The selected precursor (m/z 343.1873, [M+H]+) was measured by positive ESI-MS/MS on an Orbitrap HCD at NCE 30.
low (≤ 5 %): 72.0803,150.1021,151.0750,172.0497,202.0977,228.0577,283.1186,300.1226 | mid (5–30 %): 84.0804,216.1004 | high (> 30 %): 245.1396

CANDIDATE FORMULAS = C13H27FN2O7 (-0.6 ppm), C17H22N6O2 (-1.2 ppm), C9H24ClFN10O (-2.0 ppm), C14H31FN2O2S2 (-3.1 ppm); 22 CHNOPSFCl formulas within 5 ppm
FORMULA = C17H22N6O2
FRAGMENTS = 245.1396 C13H17N4O+, 216.1004 C11H12N4O+, 84.0804 C5H10N+
RDBE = 10
GROUPS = tertiary amine, aniline nitrogen, benzene ring, piperazine, imidazole
SMILES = CCc1noc(C(C)N2CCN(c3cccc4[nH]c(=O)[nH]c34)CC2)n1
